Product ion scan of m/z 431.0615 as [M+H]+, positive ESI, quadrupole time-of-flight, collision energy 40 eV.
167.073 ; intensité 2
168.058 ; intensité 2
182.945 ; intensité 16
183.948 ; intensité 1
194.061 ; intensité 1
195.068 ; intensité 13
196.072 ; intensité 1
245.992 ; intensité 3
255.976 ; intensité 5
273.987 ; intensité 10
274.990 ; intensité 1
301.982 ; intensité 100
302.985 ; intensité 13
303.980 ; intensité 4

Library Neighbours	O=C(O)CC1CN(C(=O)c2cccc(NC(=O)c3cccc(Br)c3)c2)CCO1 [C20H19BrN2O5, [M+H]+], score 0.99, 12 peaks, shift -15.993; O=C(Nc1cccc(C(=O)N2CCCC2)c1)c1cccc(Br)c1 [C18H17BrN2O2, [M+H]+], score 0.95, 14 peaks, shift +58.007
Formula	C20H19BrN2O4
Rdbe	12
Groups	carboxylic acid, amide, benzene ring, piperidine, aryl bromide
Smiles	c1ccc(Br)cc1C(=O)Nc1cccc(C(=O)N2CCC(C(=O)O)CC2)c1
